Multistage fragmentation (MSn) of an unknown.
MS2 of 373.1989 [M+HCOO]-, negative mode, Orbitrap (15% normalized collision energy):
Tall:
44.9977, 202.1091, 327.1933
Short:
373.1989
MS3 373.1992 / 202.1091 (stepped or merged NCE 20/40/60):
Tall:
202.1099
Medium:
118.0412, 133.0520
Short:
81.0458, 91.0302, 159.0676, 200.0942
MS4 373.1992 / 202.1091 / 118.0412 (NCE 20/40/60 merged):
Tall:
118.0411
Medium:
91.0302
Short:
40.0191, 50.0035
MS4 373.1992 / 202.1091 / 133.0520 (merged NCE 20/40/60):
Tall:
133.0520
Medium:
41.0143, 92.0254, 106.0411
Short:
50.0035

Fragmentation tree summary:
C18H25N6O3-, minus C8H13NO3 gives C10H12N5-, minus C4H8N2 gives C6H4N3-
C18H25N6O3-, minus C8H13NO3 gives C10H12N5-, minus C4H7N gives C6H5N4-
{"formula": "C17H24N6O", "smiles": "CC1CCCC1NC(=O)N1CCC(Nc2ccc3nccn3n2)C1"}
